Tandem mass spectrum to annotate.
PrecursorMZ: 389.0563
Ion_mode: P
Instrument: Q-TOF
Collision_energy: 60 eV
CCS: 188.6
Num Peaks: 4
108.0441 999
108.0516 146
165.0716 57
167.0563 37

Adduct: [M+NH4]+
Neutral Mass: 371.0230
Formula: C15H14ClNO6S
Rdbe: 9
Name: 2-[4-(4-chloro-3-methoxybenzenesulfonamido)phenoxy]acetic acid
Smiles: c1(OCC(=O)O)ccc(NS(=O)(=O)c2ccc(Cl)c(OC)c2)cc1
